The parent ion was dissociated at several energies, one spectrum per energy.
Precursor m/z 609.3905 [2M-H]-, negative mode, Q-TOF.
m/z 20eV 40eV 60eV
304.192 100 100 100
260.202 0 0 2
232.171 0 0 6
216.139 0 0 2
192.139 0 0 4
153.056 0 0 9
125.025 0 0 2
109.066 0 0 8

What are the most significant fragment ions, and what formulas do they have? 304.192 C18H26NO3-. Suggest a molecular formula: C18H27NO3. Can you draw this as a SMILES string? O=C(O)CC1(CC(=O)N2CCCC3(CC=CCC3)C2)CCC1.
